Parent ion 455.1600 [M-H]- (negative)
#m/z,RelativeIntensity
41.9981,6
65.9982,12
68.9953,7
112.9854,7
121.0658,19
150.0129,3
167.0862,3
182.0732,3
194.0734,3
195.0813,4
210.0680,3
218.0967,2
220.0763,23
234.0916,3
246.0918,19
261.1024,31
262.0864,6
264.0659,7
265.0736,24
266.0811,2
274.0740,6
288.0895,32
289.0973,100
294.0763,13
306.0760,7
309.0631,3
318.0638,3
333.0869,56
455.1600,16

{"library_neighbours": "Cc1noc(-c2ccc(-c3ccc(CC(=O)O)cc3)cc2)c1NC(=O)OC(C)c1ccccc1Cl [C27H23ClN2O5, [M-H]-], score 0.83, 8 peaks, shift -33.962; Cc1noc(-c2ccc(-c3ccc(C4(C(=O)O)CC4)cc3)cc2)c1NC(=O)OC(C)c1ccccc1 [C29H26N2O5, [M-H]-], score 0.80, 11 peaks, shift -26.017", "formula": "C27H24N2O5", "fragments": "333.0869 C19H13N2O4-; 306.0760 C18H12NO4-; 289.0973 C18H13N2O2-; 262.0864 C17H12NO2-; 261.1024 C17H13N2O-; 246.0918 C17H12NO-; 121.0658 C8H9O-; 65.9982 C3NO-", "class": "Benzene and substituted derivatives / Biphenyls and derivatives", "smiles": "Cc1noc(-c2ccc(-c3ccc(CC(=O)O)cc3)cc2)c1NC(=O)OC(C)c1ccccc1", "instrument": "Orbitrap ID-X", "collision_energy": "merged NCE 20/30/60"}
